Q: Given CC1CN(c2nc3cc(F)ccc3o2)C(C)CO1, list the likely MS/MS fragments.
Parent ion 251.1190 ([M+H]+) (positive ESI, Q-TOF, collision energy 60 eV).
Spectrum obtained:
83.0293	100.0
111.0242	78.5
152.0387	77.4 (C7H5FN2O+)
153.0459	64.3 (C7H6FN2O+)
97.0325	61.4
151.0431	38.9
98.0401	28.9
165.0463	24.1 (C8H6FN2O+)
95.0295	18.5
110.0165	17.3
123.0357	16.6 (C6H4FN2+)
96.0311	16.6
138.0354	15.8 (C7H5FNO+)
177.0457	15.2 (C9H6FN2O+)
82.0216	13.9
122.0405	13.6
108.0246	13.3 (C6H3FN+)
109.0326	12.9 (C6H4FN+)
137.0278	12.8 (C7H4FNO+)
110.0402	8.3 (C6H5FN+)
